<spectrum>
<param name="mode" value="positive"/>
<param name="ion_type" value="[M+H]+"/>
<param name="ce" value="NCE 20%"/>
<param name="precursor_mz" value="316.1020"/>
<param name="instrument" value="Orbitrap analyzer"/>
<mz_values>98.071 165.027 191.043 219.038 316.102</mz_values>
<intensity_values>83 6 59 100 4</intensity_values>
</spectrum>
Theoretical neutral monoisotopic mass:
315.0943
Determine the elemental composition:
C12H12F3N5O2
Determine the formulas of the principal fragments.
219.038 C8H6F3N2O2+, 191.043 C7H6F3N2O+, 165.027 C5H4F3N2O+, 98.071 C4H8N3+
Ring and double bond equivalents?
8
2D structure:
Cc1cc(NC(=O)C(C)n2nc(C(F)(F)F)ccc2=O)n[nH]1
